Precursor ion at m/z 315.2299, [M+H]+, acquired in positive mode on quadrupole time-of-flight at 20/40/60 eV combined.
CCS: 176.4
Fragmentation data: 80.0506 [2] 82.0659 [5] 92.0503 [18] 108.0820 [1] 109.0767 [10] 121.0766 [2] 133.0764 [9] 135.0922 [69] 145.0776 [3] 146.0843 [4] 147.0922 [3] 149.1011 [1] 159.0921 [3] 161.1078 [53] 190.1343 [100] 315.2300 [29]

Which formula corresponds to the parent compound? C17H26N6. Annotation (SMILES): CCCn1c(C)nnc1CN1CCN(c2cc(C)ccn2)CC1.
